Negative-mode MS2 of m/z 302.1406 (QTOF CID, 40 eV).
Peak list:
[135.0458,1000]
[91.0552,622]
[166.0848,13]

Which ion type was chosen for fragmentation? [M-H]-. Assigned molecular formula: C17H21NO4. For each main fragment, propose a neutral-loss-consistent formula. 135.0458 C8H7O2-; 91.0552 C7H7-. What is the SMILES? c1cc(CC(=O)NC2CC3CCC(C2)C3O)ccc1C(=O)O.
